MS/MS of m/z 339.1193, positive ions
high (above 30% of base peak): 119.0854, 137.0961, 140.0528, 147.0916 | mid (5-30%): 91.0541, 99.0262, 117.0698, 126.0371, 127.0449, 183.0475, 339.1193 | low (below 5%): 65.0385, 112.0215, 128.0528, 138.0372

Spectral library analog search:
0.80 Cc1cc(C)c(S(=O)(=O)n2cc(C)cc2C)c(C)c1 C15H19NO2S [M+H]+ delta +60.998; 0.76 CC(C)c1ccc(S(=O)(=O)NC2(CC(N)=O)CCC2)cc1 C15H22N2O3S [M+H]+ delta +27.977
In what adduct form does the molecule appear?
[M+H]+
Formula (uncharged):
C16H22N2O2S2
Top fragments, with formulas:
183.0475 C9H11O2S+; 140.0528 C7H10NS+; 128.0528 C6H10NS+; 127.0449 C6H9NS+; 126.0371 C6H8NS+; 119.0854 C9H11+; 117.0698 C9H9+
Please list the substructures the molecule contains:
sulfonamide; benzene ring; thiazole
Canonical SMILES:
Cc1nc(C)c(CCNS(=O)(=O)c2cc(C)c(C)cc2C)s1
MS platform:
Orbitrap ID-X
Which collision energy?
45% (normalized)
